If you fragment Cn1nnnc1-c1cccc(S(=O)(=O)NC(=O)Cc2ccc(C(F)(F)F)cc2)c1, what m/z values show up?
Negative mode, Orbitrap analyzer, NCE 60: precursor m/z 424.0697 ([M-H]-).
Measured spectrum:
41.9981 47 | 117.0455 25 | 131.0484 100 | 132.0322 14 | 158.0355 15 | 159.0422 91 | 181.0071 39 | 195.0102 24
